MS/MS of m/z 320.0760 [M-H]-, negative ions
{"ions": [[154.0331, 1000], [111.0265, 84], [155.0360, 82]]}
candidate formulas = C16H16FNO3S (-0.7 ppm), C11H23Cl2FNO2P (+1.6 ppm), C17H9F2N5 (+2.1 ppm), C12H12FN7OS (+7.7 ppm), C19H12FNO3 (+9.8 ppm); 65 CHNOPSFCl formulas within 10 ppm
formula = C16H16FNO3S
fragments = 154.0331 C7H8NOS-; 111.0265 C6H7S-
smiles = CCc1ccsc1C(=O)NCC(C(=O)O)c1ccc(F)cc1
instrument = Bruker timsTOF Pro 2
collision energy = 20/40/60 eV combined
ccs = 263.9
